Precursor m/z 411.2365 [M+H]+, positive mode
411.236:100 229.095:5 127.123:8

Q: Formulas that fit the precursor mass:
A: C21H29F3N4O (-0.3 ppm), C19H34N6S2 (+1.4 ppm), C14H26F4N10 (+3.5 ppm); 33 CHNOPSFCl formulas within 5 ppm
Q: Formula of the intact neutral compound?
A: C21H29F3N4O
Q: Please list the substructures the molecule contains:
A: tertiary amine, pyridine, piperidine, piperazine, trifluoromethyl, alkyne
Q: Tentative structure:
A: c1c(C(F)(F)F)ccnc1N1CCC(OCC#CCN2CCN(CC)CC2)CC1
Q: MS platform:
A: Orbitrap ID-X
Q: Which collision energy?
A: NCE 20
